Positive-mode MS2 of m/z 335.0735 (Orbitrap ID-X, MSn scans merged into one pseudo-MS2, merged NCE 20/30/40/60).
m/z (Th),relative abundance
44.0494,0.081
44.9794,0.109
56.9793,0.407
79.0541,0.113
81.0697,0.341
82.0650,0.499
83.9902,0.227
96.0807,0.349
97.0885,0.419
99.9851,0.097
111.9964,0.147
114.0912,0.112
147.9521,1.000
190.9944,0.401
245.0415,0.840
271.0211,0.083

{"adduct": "[M+H]+", "formula": "C12H18N2O5S2", "groups": "carboxylic acid; sulfonamide; piperidine", "smiles": "CCOCC1CCCN(S(=O)(=O)c2csnc2C(=O)O)C1", "name": "4-{[3-(ethoxymethyl)piperidin-1-yl]sulfonyl}-1,2-thiazole-3-carboxylic acid"}
